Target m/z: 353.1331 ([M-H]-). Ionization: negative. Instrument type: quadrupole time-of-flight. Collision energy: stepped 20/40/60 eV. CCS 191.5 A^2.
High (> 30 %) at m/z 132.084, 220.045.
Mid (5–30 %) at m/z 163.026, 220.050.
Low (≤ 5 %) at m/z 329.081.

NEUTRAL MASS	354.1402
PRECURSOR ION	C20H21N2O2S-
FORMULA	C20H22N2O2S
GROUPS	amide; thioether; benzene ring
SMILES	c1cc2c(cc1NC(=O)c1ccccc1SCC(=O)N(C)C)CCC2
